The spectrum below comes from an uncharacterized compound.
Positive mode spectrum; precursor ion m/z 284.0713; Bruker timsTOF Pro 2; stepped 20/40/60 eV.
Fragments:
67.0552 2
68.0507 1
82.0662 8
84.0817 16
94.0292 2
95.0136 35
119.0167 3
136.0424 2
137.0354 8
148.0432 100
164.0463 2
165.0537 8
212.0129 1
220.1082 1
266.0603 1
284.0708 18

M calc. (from [M+H]+): 284.0713 - 1.0073 = 283.0640 Da
37 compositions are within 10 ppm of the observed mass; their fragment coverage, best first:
C11H13N3O4S +4.8 ppm, 100%
C11H11ClFN5O +1.4 ppm, 99%
C10H11FN5O2P +2.1 ppm, 99%
Formula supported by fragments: C11H13N3O4S, +4.8 ppm, RDBE 7.
Explained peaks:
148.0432 C5H10NO2S+, loss of C6H4N2O2
137.0354 C6H5N2O2+, loss of C5H9NO2S
Give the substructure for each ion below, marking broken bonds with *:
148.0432 *CNS(=O)(=O)C1(C)CC1
137.0354 *c1noc(-c2ccco2)n1
Structure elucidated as CC1(S(=O)(=O)NCc2noc(-c3ccco3)n2)CC1; its formula is C11H13N3O4S.
